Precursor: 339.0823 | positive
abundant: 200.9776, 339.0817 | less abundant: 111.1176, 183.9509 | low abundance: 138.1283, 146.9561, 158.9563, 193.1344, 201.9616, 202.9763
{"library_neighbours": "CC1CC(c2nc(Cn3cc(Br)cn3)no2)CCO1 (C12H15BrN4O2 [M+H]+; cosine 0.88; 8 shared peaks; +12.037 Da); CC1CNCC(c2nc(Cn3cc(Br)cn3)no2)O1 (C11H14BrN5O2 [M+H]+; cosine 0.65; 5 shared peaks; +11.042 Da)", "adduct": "[M+H]+", "formula": "C14H19BrN4O", "fragments": "200.9776 C5H6BrN4+, 111.1176 C8H15+", "smiles": "C1C(C)CC(C)CC1c1nc(Cn2cc(Br)cn2)no1", "instrument": "Bruker timsTOF Pro 2", "collision_energy": "20 eV", "ccs": "177.2"}
